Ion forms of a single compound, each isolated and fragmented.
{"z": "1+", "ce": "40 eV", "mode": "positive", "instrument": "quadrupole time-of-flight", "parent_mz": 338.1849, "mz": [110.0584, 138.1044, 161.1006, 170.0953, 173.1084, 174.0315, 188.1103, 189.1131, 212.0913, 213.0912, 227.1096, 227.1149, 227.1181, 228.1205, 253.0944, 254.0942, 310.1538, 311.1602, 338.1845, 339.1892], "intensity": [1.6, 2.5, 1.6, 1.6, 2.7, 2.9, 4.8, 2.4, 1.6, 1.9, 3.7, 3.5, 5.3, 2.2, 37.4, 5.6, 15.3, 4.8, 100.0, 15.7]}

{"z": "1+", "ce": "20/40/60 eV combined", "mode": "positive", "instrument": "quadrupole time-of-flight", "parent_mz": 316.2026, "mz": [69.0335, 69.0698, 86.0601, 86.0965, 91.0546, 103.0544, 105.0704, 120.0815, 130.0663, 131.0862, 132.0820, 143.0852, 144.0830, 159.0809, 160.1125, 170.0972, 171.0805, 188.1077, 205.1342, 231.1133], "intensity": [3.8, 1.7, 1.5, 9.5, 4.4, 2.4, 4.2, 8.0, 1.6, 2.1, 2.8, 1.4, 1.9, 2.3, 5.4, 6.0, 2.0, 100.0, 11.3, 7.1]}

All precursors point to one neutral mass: 315.1957 from 338.1849 as [M+Na]+; 315.1953 from 316.2026 as [M+H]+.
1. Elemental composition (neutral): C18H25N3O2
2. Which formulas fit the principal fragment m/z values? from the [M+H]+ precursor, 231.1133 C13H15N2O2+; 205.1342 C12H17N2O+; 188.1077 C12H14NO+; 120.0815 C8H10N+; 86.0965 C5H12N+
3. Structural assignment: O=C(NCC1CCC1)NC(CN1CCCC1=O)c1ccccc1
4. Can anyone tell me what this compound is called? 3-(cyclobutylmethyl)-1-[2-(2-oxopyrrolidin-1-yl)-1-phenylethyl]urea
